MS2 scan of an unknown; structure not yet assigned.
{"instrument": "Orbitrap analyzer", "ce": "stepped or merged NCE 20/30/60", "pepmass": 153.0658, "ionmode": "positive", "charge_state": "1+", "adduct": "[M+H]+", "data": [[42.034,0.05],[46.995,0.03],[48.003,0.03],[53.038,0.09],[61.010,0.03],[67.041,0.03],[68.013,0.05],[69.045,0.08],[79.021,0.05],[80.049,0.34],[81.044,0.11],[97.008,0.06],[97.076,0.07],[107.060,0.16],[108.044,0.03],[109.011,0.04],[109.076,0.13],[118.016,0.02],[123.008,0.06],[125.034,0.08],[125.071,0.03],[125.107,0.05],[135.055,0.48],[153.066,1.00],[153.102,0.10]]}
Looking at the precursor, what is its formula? C7H9N2O2+
Anyone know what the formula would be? C7H8N2O2
SMILES: c12c(C(=O)O)cnn1CCC2
Can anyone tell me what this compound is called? 5,6-Dihydro-4H-pyrrolo[1,2-b]pyrazole-3-carboxylic acid
